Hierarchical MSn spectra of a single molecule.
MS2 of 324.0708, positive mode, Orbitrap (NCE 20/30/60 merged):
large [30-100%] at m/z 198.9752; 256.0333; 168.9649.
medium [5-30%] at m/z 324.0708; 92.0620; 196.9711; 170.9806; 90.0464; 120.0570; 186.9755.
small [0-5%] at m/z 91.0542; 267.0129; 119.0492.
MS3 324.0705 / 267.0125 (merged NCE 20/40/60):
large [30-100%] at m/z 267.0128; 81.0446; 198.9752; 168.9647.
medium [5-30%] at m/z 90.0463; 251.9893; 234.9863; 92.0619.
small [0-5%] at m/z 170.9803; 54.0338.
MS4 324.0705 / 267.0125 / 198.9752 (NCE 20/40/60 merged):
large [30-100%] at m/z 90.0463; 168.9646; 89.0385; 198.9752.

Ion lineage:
C14H19BrN3O+, minus C3H7N gives C11H12BrN2O+, minus C3H4N2 gives C8H8BrO+
Adduct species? [M+H]+. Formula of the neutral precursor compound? C14H18BrN3O. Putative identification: N-(5-bromo-2-methoxybenzyl)-N-[3-(1H-imidazol-1-yl)propyl]amine. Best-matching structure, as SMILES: COc1ccc(Br)cc1CNCCCn1ccnc1.
